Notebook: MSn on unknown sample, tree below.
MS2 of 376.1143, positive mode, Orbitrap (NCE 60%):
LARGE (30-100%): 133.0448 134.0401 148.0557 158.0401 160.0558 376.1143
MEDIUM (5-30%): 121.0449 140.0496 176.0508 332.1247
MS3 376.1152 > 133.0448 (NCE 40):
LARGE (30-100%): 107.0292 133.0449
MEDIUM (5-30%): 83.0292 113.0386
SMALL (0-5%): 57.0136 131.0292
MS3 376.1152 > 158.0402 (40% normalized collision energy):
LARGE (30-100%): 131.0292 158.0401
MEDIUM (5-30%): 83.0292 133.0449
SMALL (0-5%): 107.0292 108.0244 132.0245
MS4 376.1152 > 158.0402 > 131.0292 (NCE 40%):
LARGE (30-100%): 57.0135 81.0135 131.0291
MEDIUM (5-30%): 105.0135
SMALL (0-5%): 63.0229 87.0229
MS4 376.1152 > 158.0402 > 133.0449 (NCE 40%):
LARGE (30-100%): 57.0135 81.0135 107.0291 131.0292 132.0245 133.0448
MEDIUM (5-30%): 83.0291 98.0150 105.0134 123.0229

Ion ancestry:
C23H16F2NO2+ -(C13H11FO2)-> C10H5FN+ -(CHN)-> C9H4F+
Identify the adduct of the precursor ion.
[M+H]+
Formula:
C23H15F2NO2
Can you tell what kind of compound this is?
Organoheterocyclic compounds > Quinolines and derivatives > Phenylquinolines
Propose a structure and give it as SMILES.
Cc1c(-c2ccc(-c3ccccc3F)cc2)nc2ccc(F)cc2c1C(=O)O
State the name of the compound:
Brequinar
